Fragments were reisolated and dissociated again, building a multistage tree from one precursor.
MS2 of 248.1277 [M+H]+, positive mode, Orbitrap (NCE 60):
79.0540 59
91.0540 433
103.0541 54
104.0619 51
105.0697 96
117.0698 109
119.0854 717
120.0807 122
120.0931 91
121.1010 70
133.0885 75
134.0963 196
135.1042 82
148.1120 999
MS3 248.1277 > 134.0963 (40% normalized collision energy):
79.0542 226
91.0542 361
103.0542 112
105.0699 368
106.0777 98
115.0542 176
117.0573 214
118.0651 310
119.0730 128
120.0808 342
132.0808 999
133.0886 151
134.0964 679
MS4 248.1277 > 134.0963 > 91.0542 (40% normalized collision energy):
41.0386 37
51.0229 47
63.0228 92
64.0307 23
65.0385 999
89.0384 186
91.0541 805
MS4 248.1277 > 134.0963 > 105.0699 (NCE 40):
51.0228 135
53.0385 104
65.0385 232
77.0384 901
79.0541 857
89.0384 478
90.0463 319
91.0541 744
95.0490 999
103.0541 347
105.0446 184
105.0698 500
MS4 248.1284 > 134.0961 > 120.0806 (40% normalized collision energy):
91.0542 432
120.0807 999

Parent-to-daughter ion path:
C14H18NO3+ -(C5H6O3)-> C9H12N+ -(C2H5N)-> C7H7+
C14H18NO3+ -(C5H6O3)-> C9H12N+ -(CH3N)-> C8H9+
C14H18NO3+ -(C5H6O3)-> C9H12N+ -(CH2)-> C8H10N+
{"formula": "C14H17NO3", "smiles": "Cc1cc(C)c(N2CC(C(=O)O)CC2=O)c(C)c1"}
